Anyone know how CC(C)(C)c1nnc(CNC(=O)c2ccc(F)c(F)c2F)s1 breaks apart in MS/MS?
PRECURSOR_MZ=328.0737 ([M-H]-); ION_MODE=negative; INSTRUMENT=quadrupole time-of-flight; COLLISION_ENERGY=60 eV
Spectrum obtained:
Intense: 111.005 [C6HF2-]
Moderate: 90.999 [C6F-],112.981,131.011 [C6H2F3-]
Faint: 181.022
